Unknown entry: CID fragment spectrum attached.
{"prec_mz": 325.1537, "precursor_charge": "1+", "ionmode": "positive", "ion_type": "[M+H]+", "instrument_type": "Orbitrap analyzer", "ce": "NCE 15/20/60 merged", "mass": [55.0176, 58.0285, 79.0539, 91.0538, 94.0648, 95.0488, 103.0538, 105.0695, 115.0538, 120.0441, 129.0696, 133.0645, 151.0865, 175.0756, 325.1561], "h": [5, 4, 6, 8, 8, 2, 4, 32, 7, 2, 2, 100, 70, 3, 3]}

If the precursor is [M+H]+, then M = 325.1537 - 1.0073 = 324.1464 Da.
Note: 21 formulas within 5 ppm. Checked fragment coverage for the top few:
C13H21N6O2P +0.2 ppm, 100%
C14H21ClN6O -0.4 ppm, 100%
C19H20N2O3 -3.0 ppm, 100%
Rather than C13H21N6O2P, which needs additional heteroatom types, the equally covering C19H20N2O3 is selected (-3.0 ppm, RDBE 11).
Assign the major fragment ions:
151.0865 C8H11N2O+, loss of C11H10O2
133.0645 C9H9O+, loss of C10H12N2O2
115.0538 C9H7+, loss of C10H14N2O3
105.0695 C8H9+, loss of C11H12N2O3
94.0648 C6H8N+, loss of C13H13NO3
91.0538 C7H7+, loss of C12H14N2O3; benzyl/tropylium
79.0539 C6H7+, loss of C13H14N2O3
58.0285 C2H4NO+, loss of C17H17NO2
55.0176 C3H3O+, loss of C16H18N2O2
Best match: CNC(=O)c1cccc(NC(=O)CC2OCCc3ccccc32)c1 [C19H20N2O3]
Configuration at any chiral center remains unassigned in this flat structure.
